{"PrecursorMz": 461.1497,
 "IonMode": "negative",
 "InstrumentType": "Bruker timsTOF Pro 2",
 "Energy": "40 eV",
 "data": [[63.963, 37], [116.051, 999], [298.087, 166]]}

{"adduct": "[M+HCOO]-", "formula": "C20H24N4O4S", "precursor_ion": "C21H25N4O6S-", "fragments": "298.087 C12H16N3O4S-, 116.051 C8H6N-, 63.963 O2S-", "rdbe": "11", "groups": "amide; sulfonamide; benzene ring; indole; piperazine", "smiles": "Cc1noc(C)c1S(=O)(=O)N1CCN(C(=O)CCn2ccc3ccccc32)CC1", "name": "1-{4-[(3,5-dimethyl-1,2-oxazol-4-yl)sulfonyl]piperazin-1-yl}-3-(1H-indol-1-yl)propan-1-one"}
